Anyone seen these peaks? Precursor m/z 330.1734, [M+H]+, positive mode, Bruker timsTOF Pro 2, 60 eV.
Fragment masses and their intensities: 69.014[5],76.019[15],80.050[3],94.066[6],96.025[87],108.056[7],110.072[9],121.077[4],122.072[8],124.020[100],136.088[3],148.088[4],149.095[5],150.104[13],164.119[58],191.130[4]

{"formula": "C17H20FN5O", "groups": "amide; pyridine; piperazine; pyrazole; aryl fluoride", "smiles": "C1CN(c2cc(C3(C)CC3)n[nH]2)CCN1C(=O)c1ccncc1F"}
